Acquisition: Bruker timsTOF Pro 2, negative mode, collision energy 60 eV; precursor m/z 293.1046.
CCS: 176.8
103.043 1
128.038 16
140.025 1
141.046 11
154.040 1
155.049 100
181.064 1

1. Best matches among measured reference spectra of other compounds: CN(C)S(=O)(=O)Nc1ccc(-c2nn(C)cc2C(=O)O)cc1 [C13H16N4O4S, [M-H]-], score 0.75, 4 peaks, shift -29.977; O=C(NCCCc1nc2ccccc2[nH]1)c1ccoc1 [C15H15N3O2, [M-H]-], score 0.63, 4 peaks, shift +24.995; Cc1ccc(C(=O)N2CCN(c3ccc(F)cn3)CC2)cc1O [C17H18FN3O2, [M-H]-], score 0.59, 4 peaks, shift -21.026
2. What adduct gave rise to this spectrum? [M-H]-
3. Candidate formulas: C8H16ClFN8O (-0.3 ppm), C16H14N4O2 (+0.7 ppm), C15H19ClN2O2 (-5.5 ppm), C9H19N4O5P (+8.7 ppm); 34 CHNOPSFCl formulas within 10 ppm
4. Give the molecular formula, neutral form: C16H14N4O2
5. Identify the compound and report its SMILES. Cc1noc(C)c1Cc1nc(-c2ccc3[nH]ccc3c2)no1
